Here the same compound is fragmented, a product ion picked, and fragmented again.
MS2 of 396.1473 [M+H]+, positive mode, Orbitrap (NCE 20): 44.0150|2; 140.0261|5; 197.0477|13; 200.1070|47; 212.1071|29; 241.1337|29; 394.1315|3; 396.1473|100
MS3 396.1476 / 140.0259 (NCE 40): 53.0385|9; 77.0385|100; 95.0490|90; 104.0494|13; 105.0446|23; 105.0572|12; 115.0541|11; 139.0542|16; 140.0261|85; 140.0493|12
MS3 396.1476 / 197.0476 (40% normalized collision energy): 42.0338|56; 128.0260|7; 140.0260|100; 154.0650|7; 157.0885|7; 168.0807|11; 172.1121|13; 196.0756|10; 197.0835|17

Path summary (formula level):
C22H23ClN3O2+, minus C15H16N2O2 gives C7H7ClN+
C22H23ClN3O2+, minus C13H13NO gives C9H10ClN2O+
Formula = C22H22ClN3O2
Smiles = Cc1ccc2c(c1)c(=O)c1c(n2C)CCN(CC(=O)Nc2ccccc2Cl)C1
Name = N-(2-CHLOROPHENYL)-2-{5,8-DIMETHYL-10-OXO-1H,2H,3H,4H,5H,10H-BENZO[B]1,6-NAPHTHYRIDIN-2-YL}ACETAMIDE
